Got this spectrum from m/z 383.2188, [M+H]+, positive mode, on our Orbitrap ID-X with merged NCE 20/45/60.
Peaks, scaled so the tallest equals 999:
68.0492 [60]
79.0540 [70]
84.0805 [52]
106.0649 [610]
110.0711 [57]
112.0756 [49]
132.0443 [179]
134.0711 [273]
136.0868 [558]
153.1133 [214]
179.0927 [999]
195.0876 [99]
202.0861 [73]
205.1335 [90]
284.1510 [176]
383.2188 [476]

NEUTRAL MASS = 382.2117
PRECURSOR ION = C20H27N6O2+
FRAGMENTS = 179.0927 C8H11N4O+, 136.0868 C7H10N3+, 106.0649 C7H8N+
FORMULA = C20H26N6O2
RDBE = 11
GROUPS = lactam, urea, benzene ring
SMILES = Cc1nnc2n1CC(NC(=O)Nc1cccc(CN3CCCCC3=O)c1)CC2
